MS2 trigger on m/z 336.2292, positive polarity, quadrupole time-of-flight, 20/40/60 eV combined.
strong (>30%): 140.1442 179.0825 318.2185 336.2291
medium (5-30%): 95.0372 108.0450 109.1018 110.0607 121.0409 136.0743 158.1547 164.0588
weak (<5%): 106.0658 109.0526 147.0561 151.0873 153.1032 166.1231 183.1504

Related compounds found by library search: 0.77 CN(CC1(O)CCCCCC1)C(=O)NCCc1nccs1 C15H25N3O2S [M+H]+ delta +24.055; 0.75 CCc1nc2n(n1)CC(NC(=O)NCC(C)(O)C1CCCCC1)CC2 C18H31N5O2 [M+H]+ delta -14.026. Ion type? [M+H]+. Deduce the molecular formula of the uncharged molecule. C18H29N3O3. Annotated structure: COc1cnccc1C(C)NC(=O)N(C)CC1(O)CCCCCC1. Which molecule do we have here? 1-[(1-hydroxycycloheptyl)methyl]-3-[1-(3-methoxypyridin-4-yl)ethyl]-1-methylurea.
